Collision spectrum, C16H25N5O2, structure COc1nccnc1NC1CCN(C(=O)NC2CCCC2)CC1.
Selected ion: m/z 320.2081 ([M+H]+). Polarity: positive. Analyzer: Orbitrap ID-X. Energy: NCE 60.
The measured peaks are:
84.0804 1.000 <C5H10N+>
126.0659 0.646 <C5H8N3O+>
56.0493 0.429 <C3H6N+>
67.0539 0.406 <C5H7+>
55.0541 0.327 <C4H7+>
164.0818 0.300 <C8H10N3O+>
163.0386 0.111
140.1431 0.107
235.1189 0.104 <C11H15N4O2+>
69.0695 0.061 <C5H9+>
179.1290 0.055 <C9H15N4+>
42.0337 0.051 <C2H4N+>
138.0661 0.041 <C6H8N3O+>
98.0708 0.041 <C4H8N3+>
82.0648 0.038 <C5H8N+>
110.0597 0.035 <C6H8NO+>
192.1130 0.032 <C10H14N3O+>
98.0960 0.030
111.0427 0.028 <C4H5N3O+>
